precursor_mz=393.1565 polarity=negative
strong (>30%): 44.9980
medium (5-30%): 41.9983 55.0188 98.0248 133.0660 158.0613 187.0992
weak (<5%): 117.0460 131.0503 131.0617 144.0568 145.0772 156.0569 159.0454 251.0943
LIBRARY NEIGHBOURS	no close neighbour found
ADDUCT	[M+HCOO]-
FORMULA	C20H20N4O2
PRECURSOR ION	C21H21N4O4-
DIAGNOSTIC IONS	41.9983 = cyanate
SMILES	C(CC(=O)c1ccccc1)C(=O)NCc1cccnc1-c1cnn(C)c1
INSTRUMENT	Orbitrap ID-X
COLLISION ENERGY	60% (normalized)
